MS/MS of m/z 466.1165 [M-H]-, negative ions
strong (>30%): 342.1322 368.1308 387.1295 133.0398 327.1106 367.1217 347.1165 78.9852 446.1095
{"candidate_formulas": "C11H24Cl2F5N7O3 (0.0 ppm), C20H20F3N5O3S (-0.3 ppm), C21H24F2N3O3PS (-1.3 ppm), C17H22Cl2F3N7O (+4.9 ppm); 158 CHNOPSFCl formulas within 5 ppm", "formula": "C20H20F3N5O3S", "fragments": "446.1095 C20H18F2N5O3S-", "smiles": "CN(c1cccc(CNc2nc(Nc3ccc(O)cc3)ncc2C(F)(F)F)c1)S(C)(=O)=O", "instrument": "Orbitrap ID-X", "collision_energy": "30% (normalized)"}
